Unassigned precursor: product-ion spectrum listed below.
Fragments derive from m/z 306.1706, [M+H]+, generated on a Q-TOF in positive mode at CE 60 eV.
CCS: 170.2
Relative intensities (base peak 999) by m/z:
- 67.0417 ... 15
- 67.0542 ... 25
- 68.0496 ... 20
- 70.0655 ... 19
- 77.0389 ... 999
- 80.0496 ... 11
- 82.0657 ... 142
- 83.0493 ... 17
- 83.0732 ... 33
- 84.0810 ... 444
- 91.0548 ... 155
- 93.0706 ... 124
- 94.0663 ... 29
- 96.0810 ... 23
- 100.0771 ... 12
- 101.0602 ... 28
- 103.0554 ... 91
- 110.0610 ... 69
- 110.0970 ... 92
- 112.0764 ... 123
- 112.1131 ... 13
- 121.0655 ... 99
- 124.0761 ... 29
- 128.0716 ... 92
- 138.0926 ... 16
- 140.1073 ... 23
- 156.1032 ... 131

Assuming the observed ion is [M+H]+, M is 306.1706 - 1.0073 = 305.1633 Da.
Mass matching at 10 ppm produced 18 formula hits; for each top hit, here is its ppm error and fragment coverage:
C10H23N7O2S -0.2 ppm, 97%
C17H23NO4 +2.0 ppm, 100%
C11H24N5O3P +5.4 ppm, 97%
C10H20FN7O3 +7.1 ppm, 100%
C12H21F2N5O2 -9.9 ppm, 100%
Parsimony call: C17H23NO4 (+2.0 ppm, RDBE 7) beats C10H20FN7O3, which covers the fragments equally but needs more heteroatom kinds.
Main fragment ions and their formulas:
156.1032 C8H14NO2+, loss of C9H10O2
91.0548 C7H7+, loss of C10H17NO4
84.0810 C5H10N+, loss of C12H14O4; tetrahydropyridinium (piperidine type)
82.0657 C5H8N+, loss of C12H16O4
77.0389 C6H5+, loss of C11H19NO4; phenyl
Hence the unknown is CCOC(=O)C1CCCN(C(=O)C(C)Oc2ccccc2)C1, corresponding to C17H23NO4.
